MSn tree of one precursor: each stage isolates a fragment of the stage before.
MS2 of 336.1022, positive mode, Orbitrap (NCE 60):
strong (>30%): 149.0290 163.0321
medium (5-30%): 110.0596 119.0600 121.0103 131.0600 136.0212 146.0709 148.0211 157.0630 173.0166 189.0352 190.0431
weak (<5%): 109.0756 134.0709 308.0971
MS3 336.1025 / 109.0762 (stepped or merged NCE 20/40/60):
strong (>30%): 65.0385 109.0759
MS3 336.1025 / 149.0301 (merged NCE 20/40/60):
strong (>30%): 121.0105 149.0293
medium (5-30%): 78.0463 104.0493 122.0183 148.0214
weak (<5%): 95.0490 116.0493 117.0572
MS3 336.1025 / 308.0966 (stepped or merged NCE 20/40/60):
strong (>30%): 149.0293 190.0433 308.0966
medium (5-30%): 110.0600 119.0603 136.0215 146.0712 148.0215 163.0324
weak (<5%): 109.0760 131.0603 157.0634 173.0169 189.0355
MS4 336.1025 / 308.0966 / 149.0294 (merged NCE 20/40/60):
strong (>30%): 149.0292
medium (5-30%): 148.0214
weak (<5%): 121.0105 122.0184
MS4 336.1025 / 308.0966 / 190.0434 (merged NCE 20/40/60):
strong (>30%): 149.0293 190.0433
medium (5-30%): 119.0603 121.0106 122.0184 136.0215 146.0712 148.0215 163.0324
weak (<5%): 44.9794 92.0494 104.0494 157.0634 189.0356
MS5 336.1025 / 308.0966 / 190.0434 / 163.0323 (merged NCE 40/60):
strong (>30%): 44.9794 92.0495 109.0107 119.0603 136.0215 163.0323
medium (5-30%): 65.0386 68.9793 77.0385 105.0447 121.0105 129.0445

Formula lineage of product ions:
C16H14N7S+, minus C10H5N5S gives C6H9N2+
C16H14N7S+, minus N2 gives C16H14N5S+, minus C7H6N2 gives C9H8N3S+, minus CHN gives C8H7N2S+
The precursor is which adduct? [M+H]+
Formula: C16H13N7S
Structure, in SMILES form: c1sc(Nc2ncccc2C)nc1-c1cccc(-n2cnnn2)c1
